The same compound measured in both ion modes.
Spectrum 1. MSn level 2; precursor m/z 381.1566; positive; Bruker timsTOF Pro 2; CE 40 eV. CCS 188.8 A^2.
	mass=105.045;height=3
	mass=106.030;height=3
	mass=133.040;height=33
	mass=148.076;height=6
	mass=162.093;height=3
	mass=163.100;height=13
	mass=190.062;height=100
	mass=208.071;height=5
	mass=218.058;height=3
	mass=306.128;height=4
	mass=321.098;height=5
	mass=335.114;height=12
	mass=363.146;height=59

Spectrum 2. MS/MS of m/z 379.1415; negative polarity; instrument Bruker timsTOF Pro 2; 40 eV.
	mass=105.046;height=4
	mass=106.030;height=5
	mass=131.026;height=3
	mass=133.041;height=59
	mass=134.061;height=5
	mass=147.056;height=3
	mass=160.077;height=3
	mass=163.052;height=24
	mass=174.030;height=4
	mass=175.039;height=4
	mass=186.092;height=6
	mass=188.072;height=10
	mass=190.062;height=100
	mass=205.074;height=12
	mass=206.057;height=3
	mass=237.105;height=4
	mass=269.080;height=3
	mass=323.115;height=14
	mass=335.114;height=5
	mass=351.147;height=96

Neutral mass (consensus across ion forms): 380.1493 from 381.1566 as [M+H]+; 380.1488 from 379.1415 as [M-H]-
Formula: C20H20N4O4
Fragments: from the [M+H]+ precursor, 363.146 C20H19N4O3+; 335.114 C18H15N4O3+; 321.098 C17H13N4O3+; 190.062 C9H8N3O2+; 148.076 C9H10NO+
Smiles: CC1CCN(C(=O)c2ccc3c(=O)n(C)c(=O)n(C)c3n2)c2c(O)cccc21
